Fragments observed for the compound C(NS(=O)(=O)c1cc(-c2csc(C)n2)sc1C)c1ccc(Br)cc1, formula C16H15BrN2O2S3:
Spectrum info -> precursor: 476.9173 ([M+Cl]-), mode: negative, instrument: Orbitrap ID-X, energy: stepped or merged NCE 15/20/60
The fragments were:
| m/z | rel. int. | ion |
|---|---|---|
| 440.9409 | 42 | C16H14BrN2O2S3- |
| 245.9222 | 6 | C7H5BrNO2S- |
| 194.0093 | 18 |  |
| 64.9696 | 100 |  |
| 63.9618 | 8 | O2S- |
